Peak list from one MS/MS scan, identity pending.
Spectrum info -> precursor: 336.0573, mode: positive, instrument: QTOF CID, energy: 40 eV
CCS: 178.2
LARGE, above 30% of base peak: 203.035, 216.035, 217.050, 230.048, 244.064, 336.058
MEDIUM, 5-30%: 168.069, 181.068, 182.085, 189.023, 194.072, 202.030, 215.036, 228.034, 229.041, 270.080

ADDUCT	[M+H]+
FORMULA	C15H14ClN3O2S
SMILES	CC1CN(c2c(C#N)cnc3ccc(Cl)cc23)CCS1(=O)=O
NAME	6-chloro-4-(2-methyl-1,1-dioxo-1lambda6-thiomorpholin-4-yl)quinoline-3-carbonitrile
